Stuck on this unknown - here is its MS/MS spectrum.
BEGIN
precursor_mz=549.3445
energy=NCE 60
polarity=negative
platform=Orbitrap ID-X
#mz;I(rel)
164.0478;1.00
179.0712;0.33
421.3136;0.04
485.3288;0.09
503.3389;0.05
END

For [M+HCOO]- the neutral molecule weighs 549.3445 - 44.9982 = 504.3463.
Got 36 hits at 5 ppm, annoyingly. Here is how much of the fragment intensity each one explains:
C31H44N4O2 -0.3 ppm, 100%
C21H42F2N10O2 +0.5 ppm, 100%
C24H44N10S -1.6 ppm, 100%
C25H50Cl2N6 -2.2 ppm, 100%
C30H48O6 +2.4 ppm, 97%
Candidate C30H48O6 preferred (+2.4 ppm, RDBE 7); candidates such as C31H44N4O2 achieve the same coverage only with more heteroatom kinds.
Interpretation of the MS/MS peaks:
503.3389 C30H47O6-, loss of formic acid from the adduct (CH2O2)
485.3288 C30H45O5-, loss of CH4O3
421.3136 C29H41O2-, loss of C2H8O6
Compound: Myrianthic acid. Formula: C30H48O6. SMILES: C1CC2(C(=O)O)CCC(C)C(C)(O)C2C2=CCC3C4(C)CC(O)C(O)C(C)(CO)C4CCC3(C)C12C.
Biosynthetic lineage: Terpenoids; Triterpenoids; Ursane and Taraxastane triterpenoids
